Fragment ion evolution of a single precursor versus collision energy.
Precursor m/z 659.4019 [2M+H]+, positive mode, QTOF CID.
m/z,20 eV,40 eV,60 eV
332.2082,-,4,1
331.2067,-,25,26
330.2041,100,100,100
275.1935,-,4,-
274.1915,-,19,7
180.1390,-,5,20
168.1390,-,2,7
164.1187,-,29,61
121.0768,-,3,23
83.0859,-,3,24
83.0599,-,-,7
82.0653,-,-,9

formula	C16H23N7O
smiles	O=C(CC1CCCC1)N1CCCN(c2ccc3nnnn3n2)CC1
name	2-cyclopentyl-1-(4-{[1,2,3,4]tetrazolo[1,5-b]pyridazin-6-yl}-1,4-diazepan-1-yl)ethan-1-one
